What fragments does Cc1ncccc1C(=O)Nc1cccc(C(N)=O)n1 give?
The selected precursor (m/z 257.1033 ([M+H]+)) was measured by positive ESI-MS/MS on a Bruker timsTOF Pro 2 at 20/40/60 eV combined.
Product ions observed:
Product m/z	65.0389	78.0338	92.0497	94.0651	104.0132	119.0243	120.0447	138.0659	169.0634	171.0566	197.0585	212.0822	225.0535	239.0932	240.0769	257.1037
INTENSITY	12	3	100	5	4	3	77	2	3	26	16	4	26	23	45	67
label	-	C5H4N+	C6H6N+	C6H8N+	C6H2NO+	C6H3N2O+	C7H6NO+	C6H8N3O+	-	-	-	C12H10N3O+	C12H7N3O2+	C13H11N4O+	C13H10N3O2+	C13H13N4O2+
